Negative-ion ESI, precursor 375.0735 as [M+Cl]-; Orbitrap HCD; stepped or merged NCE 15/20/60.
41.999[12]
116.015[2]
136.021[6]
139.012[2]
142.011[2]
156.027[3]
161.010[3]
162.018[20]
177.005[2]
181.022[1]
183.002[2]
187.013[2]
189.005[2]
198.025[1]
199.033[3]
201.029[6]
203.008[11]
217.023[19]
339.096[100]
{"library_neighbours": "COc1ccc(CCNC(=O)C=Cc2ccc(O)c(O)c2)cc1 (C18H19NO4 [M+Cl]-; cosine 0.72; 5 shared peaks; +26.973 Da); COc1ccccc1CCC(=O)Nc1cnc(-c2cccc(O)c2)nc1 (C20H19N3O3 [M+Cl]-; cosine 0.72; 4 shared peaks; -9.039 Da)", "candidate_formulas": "C16H15F3N2O3 (+1.8 ppm), C22H16N2S (+2.0 ppm), C15H20ClF3O3 (-3.6 ppm), C10H16F3N6O2P (+4.9 ppm); 44 CHNOPSFCl formulas within 5 ppm", "formula": "C16H15F3N2O3", "precursor_ion": "C16H15ClF3N2O3-", "diagnostic_ions": "41.999 = cyanate", "smiles": "[nH]1cc(C(=O)NCC(C)(O)c2ccccc2)cc(C(F)(F)F)c1=O"}
